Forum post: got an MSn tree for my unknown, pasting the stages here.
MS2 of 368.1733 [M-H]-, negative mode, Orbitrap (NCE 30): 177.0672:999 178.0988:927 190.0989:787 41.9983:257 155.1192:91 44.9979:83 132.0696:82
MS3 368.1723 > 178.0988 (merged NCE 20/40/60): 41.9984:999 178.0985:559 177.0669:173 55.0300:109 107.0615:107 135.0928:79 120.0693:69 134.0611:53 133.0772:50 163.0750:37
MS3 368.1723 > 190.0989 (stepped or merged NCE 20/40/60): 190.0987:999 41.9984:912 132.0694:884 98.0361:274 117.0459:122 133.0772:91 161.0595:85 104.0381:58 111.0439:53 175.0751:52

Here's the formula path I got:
C19H22N5O3- -(C10H10N2O2)-> C9H12N3O-
C19H22N5O3- -(C9H10N2O2)-> C10H12N3O-
Question: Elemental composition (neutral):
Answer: C19H23N5O3
Question: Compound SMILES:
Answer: Cn1c(C2C(C3CC3)CCN2C(=O)c2cnc3c(c2)CCOC3)n[nH]c1=O
